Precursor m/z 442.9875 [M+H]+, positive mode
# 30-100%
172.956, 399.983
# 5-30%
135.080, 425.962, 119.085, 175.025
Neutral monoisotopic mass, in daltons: 441.9793. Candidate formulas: C16H9ClF6N2S2 (+0.5 ppm), C11H13Cl2F4N4O2PS (-1.8 ppm), C17H12Cl2N2O6S (+2.1 ppm); 174 CHNOPSFCl formulas within 5 ppm. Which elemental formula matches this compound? C17H12Cl2N2O6S. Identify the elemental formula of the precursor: C17H13Cl2N2O6S+. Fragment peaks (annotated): 425.962 C17H10Cl2NO6S+, 399.983 C16H12Cl2NO5S+, 172.956 C7H3Cl2O+. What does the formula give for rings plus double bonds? 12. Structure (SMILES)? CS(=O)(=O)Oc1ccc2c(NC(N)=O)c(C(=O)c3ccc(Cl)cc3Cl)oc2c1. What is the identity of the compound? Lirimilast. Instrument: Orbitrap ID-X. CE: NCE 20%.
